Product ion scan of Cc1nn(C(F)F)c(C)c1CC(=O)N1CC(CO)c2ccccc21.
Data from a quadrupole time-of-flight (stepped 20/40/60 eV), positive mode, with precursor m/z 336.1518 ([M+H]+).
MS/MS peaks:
109.0768 61
115.0547 3
117.0581 11
119.0581 3
130.0664 8
132.0816 46
137.0717 2
139.0677 3
141.0830 2
150.0919 25
159.0737 100
180.0817 3
187.0685 4
197.1084 3
227.1186 8
268.1448 6
270.1385 3
296.1398 6
316.1460 22
336.1521 92
CCS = 179.4
